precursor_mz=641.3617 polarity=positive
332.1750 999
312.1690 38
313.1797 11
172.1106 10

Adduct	[2M+Na]+
Formula	C16H24FN3O2
Fragments	332.1750 C16H24FN3NaO2+
Smiles	Cc1cccc(C(C)CNC(=O)NC(C)C(=O)NCCF)c1
Instrument	Bruker timsTOF Pro 2
Collision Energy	20/40/60 eV combined
Ccs	252.4
